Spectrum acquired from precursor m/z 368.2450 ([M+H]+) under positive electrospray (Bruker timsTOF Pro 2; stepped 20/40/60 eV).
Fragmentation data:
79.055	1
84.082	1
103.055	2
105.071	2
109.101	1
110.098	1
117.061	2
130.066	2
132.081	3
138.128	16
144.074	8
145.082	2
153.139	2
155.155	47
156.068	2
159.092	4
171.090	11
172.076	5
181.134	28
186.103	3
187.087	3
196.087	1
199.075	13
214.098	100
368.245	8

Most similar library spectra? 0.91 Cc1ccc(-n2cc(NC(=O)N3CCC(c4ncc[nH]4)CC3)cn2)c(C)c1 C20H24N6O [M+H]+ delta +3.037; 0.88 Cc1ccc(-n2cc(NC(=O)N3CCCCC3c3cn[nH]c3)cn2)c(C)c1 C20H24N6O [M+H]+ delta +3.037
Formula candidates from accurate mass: C21H29N5O (+1.4 ppm), C15H31F2N5O3 (-4.8 ppm), C18H35F2NO2S (+5.6 ppm), C16H35FN3O3P (-6.2 ppm), C15H34ClN5O3 (+7.4 ppm); 23 CHNOPSFCl formulas within 10 ppm
Candidate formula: C21H29N5O
For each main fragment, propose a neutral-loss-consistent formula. 214.098 C12H12N3O+; 199.075 C11H9N3O+; 181.134 C10H17N2O+; 155.155 C9H19N2+; 138.128 C9H16N+
Inferred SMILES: Cc1ccc(-n2cc(NC(=O)N3CCC(C4CCNC4)CC3)cn2)c(C)c1
